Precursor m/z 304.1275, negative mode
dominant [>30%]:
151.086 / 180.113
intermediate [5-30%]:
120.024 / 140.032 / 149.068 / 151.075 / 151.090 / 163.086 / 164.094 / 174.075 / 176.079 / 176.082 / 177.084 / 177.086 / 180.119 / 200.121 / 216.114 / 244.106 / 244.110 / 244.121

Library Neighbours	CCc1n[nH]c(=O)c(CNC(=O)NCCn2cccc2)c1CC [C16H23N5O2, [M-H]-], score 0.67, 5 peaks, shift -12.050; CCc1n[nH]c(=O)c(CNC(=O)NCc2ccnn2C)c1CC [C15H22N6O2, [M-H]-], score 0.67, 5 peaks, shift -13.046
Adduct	[M-H]-
Formula	C13H18F3N3O2
Fragments	216.114 C12H14N3O-, 180.113 C9H14N3O-, 151.086 C8H11N2O-
Smiles	CCc1n[nH]c(=O)c(CNC(=O)C(C)C(F)(F)F)c1CC
Instrument	Bruker timsTOF Pro 2
Collision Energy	40 eV
Ccs	169.6
